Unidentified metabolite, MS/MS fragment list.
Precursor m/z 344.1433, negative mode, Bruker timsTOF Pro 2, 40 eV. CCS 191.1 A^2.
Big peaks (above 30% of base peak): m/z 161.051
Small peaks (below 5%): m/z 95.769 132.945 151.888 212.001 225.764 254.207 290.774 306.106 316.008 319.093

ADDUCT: [M-H]-
NEUTRAL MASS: 345.1489
PRECURSOR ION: C18H19FN3O3-
FORMULA: C18H20FN3O3
RDBE: 10
SMILES: O=C(O)CCC1CCCCN1C(=O)c1ccn(-c2cccc(F)c2)n1
